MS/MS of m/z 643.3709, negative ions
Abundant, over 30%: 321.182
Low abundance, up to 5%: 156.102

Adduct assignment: [2M-H]-
What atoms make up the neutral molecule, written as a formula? C17H26N2O4
Key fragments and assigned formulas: 321.182 C17H25N2O4-
Substructures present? carboxylic acid; amide; piperidine
What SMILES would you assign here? Cc1noc(C)c1C(C)CC(=O)N1CCCCC1CCC(=O)O
Instrument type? Bruker timsTOF Pro 2
Which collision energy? 20 eV
Collision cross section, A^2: 252.3
